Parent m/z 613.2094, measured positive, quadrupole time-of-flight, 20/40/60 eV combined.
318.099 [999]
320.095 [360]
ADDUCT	[2M+Na]+
NEUTRAL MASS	295.1088
FORMULA	C14H18ClN3O2
